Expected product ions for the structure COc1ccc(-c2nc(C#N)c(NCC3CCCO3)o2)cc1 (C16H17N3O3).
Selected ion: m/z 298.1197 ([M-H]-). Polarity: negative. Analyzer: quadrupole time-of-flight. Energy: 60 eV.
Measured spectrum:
106.004	84	C4N3O-
118.030	999
131.036	46
143.028	30	C8H3N2O-
146.025	709	C8H4NO2-
172.075	43
195.054	40
196.057	47
198.030	191
213.058	53
283.112	54	C16H15N2O3-
